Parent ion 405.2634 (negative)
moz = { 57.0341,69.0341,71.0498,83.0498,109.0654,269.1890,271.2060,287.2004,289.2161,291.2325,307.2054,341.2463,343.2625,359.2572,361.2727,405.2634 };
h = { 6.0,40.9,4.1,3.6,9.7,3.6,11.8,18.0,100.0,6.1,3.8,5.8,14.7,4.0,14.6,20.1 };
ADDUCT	[M-H]-
FORMULA	C24H38O5
FRAGMENTS	361.2727 C23H37O3-; 343.2625 C23H35O2-; 291.2325 C19H31O2-; 289.2161 C19H29O2-; 287.2004 C19H27O2-; 271.2060 C19H27O-; 109.0654 C7H9O-; 69.0341 C4H5O-
NEUTRAL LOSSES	CO2 (carbon dioxide) to 361.2727
CLASS	Lipids and lipid-like molecules > Steroids and steroid derivatives > Bile acids, alcohols and derivatives
NP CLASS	Terpenoids / Steroids
GROUPS	carboxylic acid, ketone, alcohol, steroid-type tetracycle
SMILES	CC(CCC(=O)O)C1CCC2C3C(O)CC4CC(=O)CCC4(C)C3CC(O)C12C
NAME	7 alpha,12alpha-Dihydroxy-3-ketocholanic acid
INSTRUMENT	Orbitrap ID-X
COLLISION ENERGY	NCE 60
